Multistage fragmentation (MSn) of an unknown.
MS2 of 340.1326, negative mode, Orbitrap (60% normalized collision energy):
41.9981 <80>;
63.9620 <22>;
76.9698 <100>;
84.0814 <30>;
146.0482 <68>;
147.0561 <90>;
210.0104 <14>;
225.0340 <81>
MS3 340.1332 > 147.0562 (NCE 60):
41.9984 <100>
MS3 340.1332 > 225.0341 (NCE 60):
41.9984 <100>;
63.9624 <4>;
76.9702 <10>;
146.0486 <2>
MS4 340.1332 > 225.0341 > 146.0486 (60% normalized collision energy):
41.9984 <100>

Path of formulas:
C15H22N3O4S- -(C7H15NO3S)-> C8H7N2O-
C15H22N3O4S- -(C6H13NO)-> C9H9N2O3S- -(CH3O2S)-> C8H6N2O-
Adduct	[M-H]-
Formula	C15H23N3O4S
Smiles	C1CCOC(C)CN1C(=O)NCc1cccc(NS(C)(=O)=O)c1
Name	N-[(3-methanesulfonamidophenyl)methyl]-2-methyl-1,4-oxazepane-4-carboxamide
